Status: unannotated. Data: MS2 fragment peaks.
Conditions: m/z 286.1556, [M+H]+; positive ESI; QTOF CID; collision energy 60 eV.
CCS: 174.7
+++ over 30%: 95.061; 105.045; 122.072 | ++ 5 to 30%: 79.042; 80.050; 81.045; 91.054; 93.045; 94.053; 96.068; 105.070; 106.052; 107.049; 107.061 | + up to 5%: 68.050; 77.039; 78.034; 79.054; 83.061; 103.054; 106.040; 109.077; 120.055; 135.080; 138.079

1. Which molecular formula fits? C16H19N3O2
2. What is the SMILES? Cc1cccc(C)c1OCC(=O)N1CCc2[nH]ncc2C1
